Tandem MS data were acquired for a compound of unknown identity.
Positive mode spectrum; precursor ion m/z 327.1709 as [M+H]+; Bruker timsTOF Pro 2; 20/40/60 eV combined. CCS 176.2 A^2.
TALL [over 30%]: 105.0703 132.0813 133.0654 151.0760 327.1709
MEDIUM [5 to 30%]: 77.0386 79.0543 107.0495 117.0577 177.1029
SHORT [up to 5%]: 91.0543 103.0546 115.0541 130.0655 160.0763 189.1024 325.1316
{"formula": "C19H22N2O3", "smiles": "O=C(NCc1ccccc1OCCO)C1CCCc2cccnc21"}
